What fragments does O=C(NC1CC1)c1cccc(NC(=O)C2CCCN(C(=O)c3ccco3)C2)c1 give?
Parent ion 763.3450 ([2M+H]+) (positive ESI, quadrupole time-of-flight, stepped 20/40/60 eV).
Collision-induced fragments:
95.0130 3 C5H3O2+
178.0868 3 C10H12NO2+
206.0818 33 C11H12NO3+
325.1185 43 C18H17N2O4+
382.1767 100 C21H24N3O4+
CCS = 267.3
